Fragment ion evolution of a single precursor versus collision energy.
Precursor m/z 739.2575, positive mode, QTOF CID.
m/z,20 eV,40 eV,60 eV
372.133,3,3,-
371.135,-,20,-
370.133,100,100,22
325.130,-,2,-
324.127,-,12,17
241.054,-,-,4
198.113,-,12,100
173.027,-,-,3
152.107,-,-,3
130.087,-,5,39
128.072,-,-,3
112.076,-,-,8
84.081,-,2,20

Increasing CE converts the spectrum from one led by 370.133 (C17H24NO6S+) to one led by 198.113 (C10H16NO3+).
adduct	[2M+H]+
fragments	370.133 C17H24NO6S+; 324.127 C16H22NO4S+; 198.113 C10H16NO3+; 130.087 C6H12NO2+; 84.081 C5H10N+
formula	C17H23NO6S
smiles	CC1(C(=O)O)CCN(C(=O)CCCOc2ccc(S(C)(=O)=O)cc2)C1
